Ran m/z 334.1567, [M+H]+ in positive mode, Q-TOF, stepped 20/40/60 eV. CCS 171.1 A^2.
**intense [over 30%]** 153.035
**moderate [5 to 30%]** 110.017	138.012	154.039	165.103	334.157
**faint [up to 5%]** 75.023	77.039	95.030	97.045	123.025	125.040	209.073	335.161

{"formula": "C17H20FN3O3", "fragments": "153.035 C8H6FO2+; 95.030 C6H4F+", "smiles": "COc1cccc(F)c1C(=O)NC1CCC(Cc2nnc(C)o2)C1"}
